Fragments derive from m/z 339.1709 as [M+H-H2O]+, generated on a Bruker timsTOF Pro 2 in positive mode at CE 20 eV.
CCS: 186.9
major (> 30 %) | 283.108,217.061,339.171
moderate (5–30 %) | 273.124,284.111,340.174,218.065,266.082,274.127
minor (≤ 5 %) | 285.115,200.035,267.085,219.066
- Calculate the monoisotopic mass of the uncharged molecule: 356.1736
- Calculated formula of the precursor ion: C20H23N2O3+
- What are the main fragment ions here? 283.108 C16H15N2O3+; 273.124 C15H17N2O3+; 266.082 C16H12NO3+; 217.061 C11H9N2O3+
- Suggest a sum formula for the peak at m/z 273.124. C15H17N2O3+
- What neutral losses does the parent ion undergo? C4H8 (butene) to 283.108
- What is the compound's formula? C20H24N2O4
- Unsaturation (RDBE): 10
- Substructures: carboxylic acid, amide, benzene ring
- SMILES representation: CC(C)(C)NC(=O)c1cccc(NC(=O)C2C3C=CC(C3)C2C(=O)O)c1
